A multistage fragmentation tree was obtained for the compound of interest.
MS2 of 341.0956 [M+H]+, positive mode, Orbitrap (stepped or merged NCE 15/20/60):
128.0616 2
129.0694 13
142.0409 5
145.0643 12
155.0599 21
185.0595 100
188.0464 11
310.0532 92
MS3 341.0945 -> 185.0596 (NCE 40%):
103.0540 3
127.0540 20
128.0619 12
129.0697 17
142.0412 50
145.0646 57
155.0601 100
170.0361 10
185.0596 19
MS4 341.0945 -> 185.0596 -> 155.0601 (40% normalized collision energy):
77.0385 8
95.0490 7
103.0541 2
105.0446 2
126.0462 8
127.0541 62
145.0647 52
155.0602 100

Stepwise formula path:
C18H17N2O3S+ -(C6H8N2OS)-> C12H9O2+
Which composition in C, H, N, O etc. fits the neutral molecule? C18H16N2O3S
Structure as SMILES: CNC(=O)c1ccsc1NC(=O)c1cc2ccccc2cc1OC
